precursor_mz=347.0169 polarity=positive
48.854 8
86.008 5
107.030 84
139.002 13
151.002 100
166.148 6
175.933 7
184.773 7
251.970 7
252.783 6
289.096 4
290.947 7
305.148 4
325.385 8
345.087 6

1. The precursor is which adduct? [M+H]+
2. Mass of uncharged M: 346.0093
3. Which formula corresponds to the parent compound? C12H11FN2O5S2
4. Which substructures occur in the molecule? carboxylic acid; amide; sulfonamide; benzene ring; thiophene; aryl fluoride
5. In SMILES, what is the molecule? NC(=O)CC(NS(=O)(=O)c1cc2cc(F)ccc2s1)C(=O)O
6. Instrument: Bruker timsTOF Pro 2
7. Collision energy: 20/40/60 eV combined
8. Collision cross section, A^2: 249.7
